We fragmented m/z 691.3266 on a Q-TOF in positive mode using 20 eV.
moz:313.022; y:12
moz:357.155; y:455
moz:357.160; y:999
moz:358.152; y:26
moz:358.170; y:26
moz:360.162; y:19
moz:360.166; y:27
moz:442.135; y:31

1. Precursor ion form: [2M+Na]+
2. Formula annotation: C18H23FN2O3
